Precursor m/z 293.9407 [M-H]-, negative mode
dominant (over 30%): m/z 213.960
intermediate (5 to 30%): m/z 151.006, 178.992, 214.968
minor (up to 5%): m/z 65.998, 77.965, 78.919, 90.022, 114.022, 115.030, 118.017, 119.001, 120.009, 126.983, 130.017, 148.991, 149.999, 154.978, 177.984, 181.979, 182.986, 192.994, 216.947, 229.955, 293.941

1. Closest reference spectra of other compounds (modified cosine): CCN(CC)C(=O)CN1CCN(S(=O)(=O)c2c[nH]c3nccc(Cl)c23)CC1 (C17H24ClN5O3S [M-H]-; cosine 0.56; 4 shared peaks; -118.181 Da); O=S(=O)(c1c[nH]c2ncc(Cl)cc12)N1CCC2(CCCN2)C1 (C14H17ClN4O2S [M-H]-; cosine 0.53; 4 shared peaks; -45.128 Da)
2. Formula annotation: C7H6ClN3O4S2
3. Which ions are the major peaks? 214.968 C7H4ClN2O2S-, 213.960 C7H3ClN2O2S-, 178.992 C7H3N2O2S-
4. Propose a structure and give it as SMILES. NS(=O)(=O)c1cc2c(cc1Cl)NC=NS2(=O)=O
5. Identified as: chlorothiazide
6. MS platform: Orbitrap ID-X
7. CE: NCE 60
